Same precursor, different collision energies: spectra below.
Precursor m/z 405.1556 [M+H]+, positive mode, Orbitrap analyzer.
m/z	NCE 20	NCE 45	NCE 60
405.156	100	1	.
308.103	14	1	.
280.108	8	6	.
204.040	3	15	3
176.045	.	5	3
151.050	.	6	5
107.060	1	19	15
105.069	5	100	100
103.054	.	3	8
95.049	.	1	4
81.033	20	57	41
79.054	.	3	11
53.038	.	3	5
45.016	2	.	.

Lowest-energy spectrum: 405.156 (C22H21N4O4+) on top. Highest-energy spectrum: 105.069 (C8H9+) on top.
Candidate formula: C22H20N4O4. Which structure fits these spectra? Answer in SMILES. c1coc(CNC(=O)Cn2c(=O)n(CCc3ccccc3)c(=O)c3ncccc32)c1.
